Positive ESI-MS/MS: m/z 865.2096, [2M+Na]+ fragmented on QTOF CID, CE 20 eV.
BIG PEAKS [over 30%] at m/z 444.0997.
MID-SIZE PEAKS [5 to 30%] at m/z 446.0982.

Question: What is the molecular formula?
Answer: C22H19N3O4S
